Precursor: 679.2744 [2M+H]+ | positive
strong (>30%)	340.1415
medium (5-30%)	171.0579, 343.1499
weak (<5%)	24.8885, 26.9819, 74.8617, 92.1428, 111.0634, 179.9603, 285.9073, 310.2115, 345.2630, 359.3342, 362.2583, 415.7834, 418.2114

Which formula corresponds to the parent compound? C17H17N5O3. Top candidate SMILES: Cc1nnc(COC2CN(C(=O)c3c[nH]nc3-c3ccccc3)C2)o1. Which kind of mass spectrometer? Bruker timsTOF Pro 2. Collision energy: 20/40/60 eV combined. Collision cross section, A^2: 241.2.
